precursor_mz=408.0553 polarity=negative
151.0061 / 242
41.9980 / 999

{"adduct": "[M-H]-", "neutral_mass": "409.0629", "formula": "C21H13ClFN3O3", "diagnostic_ions": "41.9980 = cyanate", "smiles": "O=C(Cn1cccc(-c2nc(-c3ccccc3Cl)no2)c1=O)c1ccc(F)cc1", "instrument": "Orbitrap ID-X", "collision_energy": "60% (normalized)"}
